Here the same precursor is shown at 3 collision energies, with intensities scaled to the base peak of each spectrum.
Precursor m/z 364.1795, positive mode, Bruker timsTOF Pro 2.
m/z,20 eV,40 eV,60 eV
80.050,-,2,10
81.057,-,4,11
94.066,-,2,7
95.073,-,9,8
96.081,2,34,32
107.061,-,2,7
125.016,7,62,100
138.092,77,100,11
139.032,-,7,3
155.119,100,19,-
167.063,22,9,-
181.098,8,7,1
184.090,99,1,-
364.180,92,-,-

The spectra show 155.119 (C8H15N2O+) as the strongest signal at low energy, with 125.016 (C7H6Cl+) taking its place at high energy.
Ion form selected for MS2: [M+H]+. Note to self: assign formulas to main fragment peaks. 184.090 C10H15ClN+; 167.063 C10H12Cl+; 155.119 C8H15N2O+; 138.092 C8H12NO+; 125.016 C7H6Cl+; 96.081 C6H10N+; 81.057 C5H7N+; 80.050 C5H6N+. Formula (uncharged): C19H26ClN3O2. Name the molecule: 1-[2-(3-chlorophenyl)-2-methylpropyl]-3-[1-(3,5-dimethyl-1,2-oxazol-4-yl)propan-2-yl]urea. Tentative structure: Cc1noc(C)c1CC(C)NC(=O)NCC(C)(C)c1cccc(Cl)c1.
